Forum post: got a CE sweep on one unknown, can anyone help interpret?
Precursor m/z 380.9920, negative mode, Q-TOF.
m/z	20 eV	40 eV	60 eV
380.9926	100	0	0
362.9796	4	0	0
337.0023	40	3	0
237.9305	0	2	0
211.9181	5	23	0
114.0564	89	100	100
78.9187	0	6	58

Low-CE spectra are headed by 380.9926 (C15H14BrN2O3S-); high-CE spectra are headed by 114.0564 (C5H8NO2-).
Which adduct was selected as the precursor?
[M-H]-
What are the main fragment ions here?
337.0023 C14H14BrN2OS-; 211.9181 C7H3BrNS-; 114.0564 C5H8NO2-; 78.9187 Br-
Identify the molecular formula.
C15H15BrN2O3S
Identify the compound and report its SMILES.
O=C(O)C1CCCN1C(=O)CCc1nc2cc(Br)ccc2s1
